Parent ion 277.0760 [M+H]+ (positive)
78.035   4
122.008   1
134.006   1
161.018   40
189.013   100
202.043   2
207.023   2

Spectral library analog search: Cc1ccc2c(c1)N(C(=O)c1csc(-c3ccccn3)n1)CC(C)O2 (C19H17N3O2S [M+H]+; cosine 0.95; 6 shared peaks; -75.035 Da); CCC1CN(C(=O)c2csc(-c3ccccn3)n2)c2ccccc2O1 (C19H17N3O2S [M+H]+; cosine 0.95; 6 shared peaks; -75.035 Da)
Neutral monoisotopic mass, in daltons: 276.0681
Formulas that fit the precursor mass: C7H15F3N4S2 (-1.1 ppm), C12H12N4O2S (+2.3 ppm), C9H18F2O3S2 (+7.9 ppm); 41 CHNOPSFCl formulas within 10 ppm
Best-fit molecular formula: C12H12N4O2S
Major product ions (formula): 189.013 C9H5N2OS+, 161.018 C8H5N2S+, 78.035 C5H4N+
Compound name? N-methyl-2-{[2-(pyridin-2-yl)-1,3-thiazol-4-yl]formamido}acetamide
SMILES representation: CNC(=O)CNC(=O)c1csc(-c2ccccn2)n1
Instrument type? Bruker timsTOF Pro 2
Which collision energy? 40 eV
CCS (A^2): 156.6
